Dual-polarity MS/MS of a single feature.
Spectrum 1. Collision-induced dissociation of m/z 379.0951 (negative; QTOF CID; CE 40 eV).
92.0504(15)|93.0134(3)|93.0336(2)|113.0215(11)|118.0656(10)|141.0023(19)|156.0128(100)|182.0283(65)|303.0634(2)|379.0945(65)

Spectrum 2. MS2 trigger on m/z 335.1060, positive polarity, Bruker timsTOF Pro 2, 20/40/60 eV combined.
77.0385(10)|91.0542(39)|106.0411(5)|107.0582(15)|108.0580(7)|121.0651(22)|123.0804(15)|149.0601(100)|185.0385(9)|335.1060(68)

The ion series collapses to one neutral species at 334.0969 from 379.0951 as [M+HCOO]-; 334.0987 from 335.1060 as [M+H]+.
formula	C16H18N2O4S
fragments	from the [M+HCOO]- precursor, 156.0128 C6H6NO2S-, 141.0023 C6H5O2S-, 118.0656 C8H8N-, 92.0504 C6H6N-
smiles	COc1cc(C(=O)Nc2ccc(NS(C)(=O)=O)cc2)ccc1C
name	N-(4-methanesulfonamidophenyl)-3-methoxy-4-methylbenzamide
